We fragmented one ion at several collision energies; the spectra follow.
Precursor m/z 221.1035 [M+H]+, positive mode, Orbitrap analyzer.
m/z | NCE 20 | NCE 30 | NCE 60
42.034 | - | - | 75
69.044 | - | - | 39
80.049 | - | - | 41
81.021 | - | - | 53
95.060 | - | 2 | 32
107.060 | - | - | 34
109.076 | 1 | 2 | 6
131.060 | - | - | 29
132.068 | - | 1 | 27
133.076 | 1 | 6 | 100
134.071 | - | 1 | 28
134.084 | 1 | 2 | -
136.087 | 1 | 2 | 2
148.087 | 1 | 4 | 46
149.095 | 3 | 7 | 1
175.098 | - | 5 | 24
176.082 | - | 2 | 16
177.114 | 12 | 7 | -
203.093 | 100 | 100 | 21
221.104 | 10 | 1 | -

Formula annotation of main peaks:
203.093 C10H11N4O+; 177.114 C9H13N4+; 175.098 C9H11N4+; 107.060 C6H7N2+; 95.060 C5H7N2+; 80.049 C5H6N+; 69.044 C3H5N2+
Anyone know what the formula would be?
C10H12N4O2
Annotated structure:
Cc1cnn(-c2c(C(=O)O)c(C)nn2C)c1
